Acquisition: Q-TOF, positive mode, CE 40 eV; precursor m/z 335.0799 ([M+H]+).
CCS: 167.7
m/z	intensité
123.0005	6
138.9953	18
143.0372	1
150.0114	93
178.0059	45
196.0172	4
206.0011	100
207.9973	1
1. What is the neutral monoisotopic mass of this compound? 334.0720
2. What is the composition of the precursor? C16H16ClN2O4+
3. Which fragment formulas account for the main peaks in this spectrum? 206.0011 C10H5ClNO2+; 178.0059 C9H5ClNO+; 150.0114 C8H5ClN+
4. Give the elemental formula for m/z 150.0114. C8H5ClN+
5. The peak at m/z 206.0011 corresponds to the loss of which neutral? C6H11NO2
6. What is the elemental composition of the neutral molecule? C16H15ClN2O4
7. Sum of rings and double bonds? 10
8. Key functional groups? carboxylic acid; amide; benzene ring; pyrrolidine; aryl chloride
9. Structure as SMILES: CC1(C(=O)O)CCN(C(=O)c2ncoc2-c2ccccc2Cl)C1
